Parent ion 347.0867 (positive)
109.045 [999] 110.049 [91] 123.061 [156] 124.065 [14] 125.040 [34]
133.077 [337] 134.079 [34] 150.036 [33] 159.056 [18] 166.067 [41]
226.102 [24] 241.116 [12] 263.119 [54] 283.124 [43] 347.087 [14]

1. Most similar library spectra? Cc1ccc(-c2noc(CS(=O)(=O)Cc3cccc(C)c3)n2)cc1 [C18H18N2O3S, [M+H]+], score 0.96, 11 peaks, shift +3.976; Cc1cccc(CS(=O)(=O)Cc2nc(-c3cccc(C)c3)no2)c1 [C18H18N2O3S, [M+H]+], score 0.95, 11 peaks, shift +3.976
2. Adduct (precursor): [M+H]+
3. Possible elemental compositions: C17H15FN2O3S (+2.0 ppm), C20H14N2O2S (+5.3 ppm), C10H17F6O4P (+7.4 ppm); 112 CHNOPSFCl formulas within 10 ppm
4. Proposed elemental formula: C17H15FN2O3S
5. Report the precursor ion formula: C17H16FN2O3S+
6. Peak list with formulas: 133.077 C8H9N2+, 109.045 C7H6F+
7. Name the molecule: 5-{[(4-fluorophenyl)methanesulfonyl]methyl}-3-(3-methylphenyl)-1,2,4-oxadiazole
8. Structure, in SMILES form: Cc1cccc(-c2noc(CS(=O)(=O)Cc3ccc(F)cc3)n2)c1
9. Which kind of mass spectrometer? Bruker timsTOF Pro 2
10. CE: 20 eV
11. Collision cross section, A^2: 171.3
